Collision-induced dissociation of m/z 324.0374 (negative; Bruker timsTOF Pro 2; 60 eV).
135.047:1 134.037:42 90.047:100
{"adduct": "[M-H]-", "formula": "C14H15NO4S2", "fragments": "134.037 C8H6O2-; 90.047 C7H6-", "smiles": "COC(=O)c1ccc(CCNS(=O)(=O)c2cccs2)cc1", "name": "methyl 4-[2-(thiophene-2-sulfonamido)ethyl]benzoate"}
